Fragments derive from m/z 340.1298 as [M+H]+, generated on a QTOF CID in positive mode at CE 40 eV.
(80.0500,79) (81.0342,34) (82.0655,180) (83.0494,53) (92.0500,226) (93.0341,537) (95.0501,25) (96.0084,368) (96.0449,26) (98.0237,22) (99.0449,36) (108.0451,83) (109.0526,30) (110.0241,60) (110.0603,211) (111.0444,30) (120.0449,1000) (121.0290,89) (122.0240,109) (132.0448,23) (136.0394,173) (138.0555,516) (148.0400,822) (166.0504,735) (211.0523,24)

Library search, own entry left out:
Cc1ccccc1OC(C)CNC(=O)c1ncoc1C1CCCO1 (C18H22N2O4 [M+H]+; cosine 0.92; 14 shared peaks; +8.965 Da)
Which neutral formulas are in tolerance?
C11H23ClN5O3P (-0.5 ppm), C10H19ClFN7O3 (+1.0 ppm), C18H17N3O4 (+1.8 ppm), C13H18ClN7O2 (+4.3 ppm); 60 CHNOPSFCl formulas within 10 ppm
Candidate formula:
C18H17N3O4
Which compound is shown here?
4-({1-[5-(oxolan-2-yl)-1,3-oxazole-4-carbonyl]azetidin-3-yl}oxy)benzonitrile
Resolved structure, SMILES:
c1(C(=O)N2CC(Oc3ccc(C#N)cc3)C2)ncoc1C1CCCO1
